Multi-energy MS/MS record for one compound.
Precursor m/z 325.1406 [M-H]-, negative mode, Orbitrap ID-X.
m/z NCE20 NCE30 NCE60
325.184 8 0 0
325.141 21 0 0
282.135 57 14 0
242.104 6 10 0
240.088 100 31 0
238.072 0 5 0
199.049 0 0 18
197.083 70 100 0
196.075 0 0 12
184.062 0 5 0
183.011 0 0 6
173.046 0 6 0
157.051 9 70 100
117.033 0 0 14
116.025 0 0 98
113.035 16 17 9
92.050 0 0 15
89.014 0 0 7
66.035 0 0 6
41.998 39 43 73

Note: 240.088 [C12H10N5O-] is the top peak at low CE, replaced by 157.051 [C8H5N4-] once the energy is high.
{"fragments": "242.104 C12H12N5O-; 240.088 C12H10N5O-; 199.049 C9H5N5O-; 197.083 C11H9N4-; 157.051 C8H5N4-; 117.033 C6H3N3-; 116.025 C6H2N3-; 41.998 CNO-", "formula": "C16H18N6O2", "smiles": "CC(C)NC(=O)Cc1nnc2cc(-c3nc(C4CC4)no3)ccn12", "name": "2-[7-(3-CYCLOPROPYL-1,2,4-OXADIAZOL-5-YL)-[1,2,4]TRIAZOLO[4,3-A]PYRIDIN-3-YL]-N-(PROPAN-2-YL)ACETAMIDE"}
